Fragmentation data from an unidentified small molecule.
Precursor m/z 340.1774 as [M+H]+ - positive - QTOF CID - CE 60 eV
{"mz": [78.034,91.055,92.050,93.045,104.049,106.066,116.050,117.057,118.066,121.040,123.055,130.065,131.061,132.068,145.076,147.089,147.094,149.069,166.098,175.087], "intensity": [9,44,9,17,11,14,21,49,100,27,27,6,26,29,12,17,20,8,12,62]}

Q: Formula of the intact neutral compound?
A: C18H21N5O2
Q: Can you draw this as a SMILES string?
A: CN(C)C(=O)c1ccc(NC2CC(=O)N(C)C2c2cccnc2)nc1
